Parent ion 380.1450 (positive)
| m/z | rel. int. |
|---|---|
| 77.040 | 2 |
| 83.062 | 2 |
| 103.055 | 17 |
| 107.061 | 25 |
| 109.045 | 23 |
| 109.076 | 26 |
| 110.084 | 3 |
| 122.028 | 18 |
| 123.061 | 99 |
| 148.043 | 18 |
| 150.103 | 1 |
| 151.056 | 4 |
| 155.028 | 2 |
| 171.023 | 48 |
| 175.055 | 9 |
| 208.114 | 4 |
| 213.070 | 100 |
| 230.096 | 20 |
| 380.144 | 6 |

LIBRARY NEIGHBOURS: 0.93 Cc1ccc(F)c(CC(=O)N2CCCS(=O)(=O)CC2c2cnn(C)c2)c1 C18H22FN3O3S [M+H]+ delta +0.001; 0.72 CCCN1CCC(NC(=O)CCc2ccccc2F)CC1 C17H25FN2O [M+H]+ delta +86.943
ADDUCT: [M+H]+
FORMULA: C18H22FN3O3S
DIAGNOSTIC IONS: 109.045 = fluorobenzyl
RDBE: 9
GROUPS: amide, sulfone, benzene ring, pyrazole, aryl fluoride
NAME: 4-[3-(2-fluorophenyl)propanoyl]-3-(1-methyl-1H-pyrazol-4-yl)-1lambda6,4-thiazepane-1,1-dione
SMILES: Cn1cc(C2CS(=O)(=O)CCCN2C(=O)CCc2ccccc2F)cn1
INSTRUMENT: Bruker timsTOF Pro 2
COLLISION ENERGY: 40 eV
CCS: 184.9
